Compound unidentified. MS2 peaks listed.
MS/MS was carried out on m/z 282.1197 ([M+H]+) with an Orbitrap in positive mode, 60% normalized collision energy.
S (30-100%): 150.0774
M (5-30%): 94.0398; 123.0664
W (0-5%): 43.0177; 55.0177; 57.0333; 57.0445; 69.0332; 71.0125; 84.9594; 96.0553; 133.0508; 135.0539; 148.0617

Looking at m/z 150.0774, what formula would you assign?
C6H8N5+
What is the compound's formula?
C11H15N5O4
Chemical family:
Nucleosides, nucleotides, and analogues / Purine nucleosides
Connectivity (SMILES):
CNc1ncnc2c1ncn2C1OC(CO)C(O)C1O
Best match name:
N6-Methyladenosine
